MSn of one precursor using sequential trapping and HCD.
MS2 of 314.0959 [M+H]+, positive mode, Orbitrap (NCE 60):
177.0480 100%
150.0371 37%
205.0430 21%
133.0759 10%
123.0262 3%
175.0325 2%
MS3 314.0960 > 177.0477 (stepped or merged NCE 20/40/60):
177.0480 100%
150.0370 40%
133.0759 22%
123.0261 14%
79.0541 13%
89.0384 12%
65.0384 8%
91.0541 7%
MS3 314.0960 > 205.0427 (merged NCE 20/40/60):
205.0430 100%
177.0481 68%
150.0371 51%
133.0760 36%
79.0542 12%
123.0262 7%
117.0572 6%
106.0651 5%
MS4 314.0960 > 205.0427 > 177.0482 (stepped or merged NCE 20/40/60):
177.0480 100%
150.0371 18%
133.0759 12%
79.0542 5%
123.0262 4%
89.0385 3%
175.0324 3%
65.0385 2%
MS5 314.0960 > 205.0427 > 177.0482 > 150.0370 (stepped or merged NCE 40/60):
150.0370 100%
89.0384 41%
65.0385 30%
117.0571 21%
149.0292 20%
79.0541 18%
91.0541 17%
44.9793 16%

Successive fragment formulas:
C16H16N3O2S+ -(C7H7NO2)-> C9H9N2S+
C16H16N3O2S+ -(C6H7NO)-> C10H9N2OS+ -(CO)-> C9H9N2S+ -(CHN)-> C8H8NS+
Q: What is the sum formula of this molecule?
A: C16H15N3O2S
Q: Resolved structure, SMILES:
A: c1(C)cc(C)c2c(N)c(C(=O)Nc3cccc(O)c3)sc2n1
